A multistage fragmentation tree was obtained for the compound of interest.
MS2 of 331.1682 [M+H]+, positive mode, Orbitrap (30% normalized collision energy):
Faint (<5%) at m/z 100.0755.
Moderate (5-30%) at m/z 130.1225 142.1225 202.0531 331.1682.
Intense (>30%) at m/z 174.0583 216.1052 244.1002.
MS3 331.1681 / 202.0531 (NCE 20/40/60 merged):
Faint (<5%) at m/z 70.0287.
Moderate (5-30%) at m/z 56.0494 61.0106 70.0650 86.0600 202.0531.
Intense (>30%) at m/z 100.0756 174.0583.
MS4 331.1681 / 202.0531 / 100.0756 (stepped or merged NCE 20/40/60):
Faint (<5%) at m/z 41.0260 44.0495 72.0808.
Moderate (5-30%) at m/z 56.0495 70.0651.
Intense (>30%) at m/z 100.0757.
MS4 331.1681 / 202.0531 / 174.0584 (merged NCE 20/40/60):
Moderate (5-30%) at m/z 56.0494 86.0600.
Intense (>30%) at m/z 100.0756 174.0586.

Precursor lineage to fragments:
C15H27N2O4S+, minus C7H15NO gives C8H12NO3S+, minus C3H2O2S gives C5H10NO+
C15H27N2O4S+, minus C7H15NO gives C8H12NO3S+, minus CO gives C7H12NO2S+
formula: C15H26N2O4S
smiles: N1(C(=O)CSCC(=O)N2CCC(C)C(OC)C2)CCOCC1
